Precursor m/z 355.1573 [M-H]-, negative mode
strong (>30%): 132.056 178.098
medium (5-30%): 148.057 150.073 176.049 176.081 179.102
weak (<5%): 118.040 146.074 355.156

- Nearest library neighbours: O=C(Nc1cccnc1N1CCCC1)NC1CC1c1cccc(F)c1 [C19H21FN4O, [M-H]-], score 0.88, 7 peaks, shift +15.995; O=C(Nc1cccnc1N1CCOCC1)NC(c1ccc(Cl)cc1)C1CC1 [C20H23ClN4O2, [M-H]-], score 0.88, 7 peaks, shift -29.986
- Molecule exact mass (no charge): 356.1649
- Deduce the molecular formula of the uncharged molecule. C19H21FN4O2
- Canonical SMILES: C(=O)(Nc1cccnc1N1CCOCC1)NC1CC1c1cccc(F)c1
- Which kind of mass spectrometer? Bruker timsTOF Pro 2
- Energy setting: 20 eV
- CCS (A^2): 200.6
